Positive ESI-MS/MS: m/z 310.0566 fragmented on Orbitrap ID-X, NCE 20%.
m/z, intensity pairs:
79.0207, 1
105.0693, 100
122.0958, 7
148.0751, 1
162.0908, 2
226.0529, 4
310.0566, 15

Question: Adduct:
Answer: [M+H]+
Question: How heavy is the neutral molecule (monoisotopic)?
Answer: 309.0493
Question: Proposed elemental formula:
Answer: C14H15NO3S2
Question: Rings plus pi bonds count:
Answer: 8
Question: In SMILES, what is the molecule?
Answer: O=C(CS(=O)(=O)c1cccs1)NCCc1ccccc1
